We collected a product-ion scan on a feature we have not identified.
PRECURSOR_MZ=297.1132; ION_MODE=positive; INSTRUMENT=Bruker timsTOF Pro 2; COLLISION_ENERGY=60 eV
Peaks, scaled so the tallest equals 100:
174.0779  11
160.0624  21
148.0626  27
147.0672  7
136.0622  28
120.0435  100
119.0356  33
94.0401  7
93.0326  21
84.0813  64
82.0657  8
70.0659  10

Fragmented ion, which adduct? [M+H]+. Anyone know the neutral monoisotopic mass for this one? 296.1055. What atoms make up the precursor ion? C11H17N6O2S+. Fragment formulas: 174.0779 C8H8N5+; 160.0624 C7H6N5+; 148.0626 C6H6N5+; 136.0622 C5H6N5+; 119.0356 C5H3N4+; 84.0813 C5H10N+; 82.0657 C5H8N+; 70.0659 C4H8N+. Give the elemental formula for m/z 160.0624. C7H6N5+. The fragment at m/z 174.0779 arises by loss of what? C3H9NO2S. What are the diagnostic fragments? 136.0622 = protonated adenine; 70.0659 = pyrrolinium (proline/pyrrolidine immonium). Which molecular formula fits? C11H16N6O2S. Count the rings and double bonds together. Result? 7. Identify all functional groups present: aniline nitrogen, sulfonamide, pyrrolidine, imidazole, pyrimidine. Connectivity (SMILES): CS(=O)(=O)N1CCCC1CNc1ncnc2nc[nH]c12.
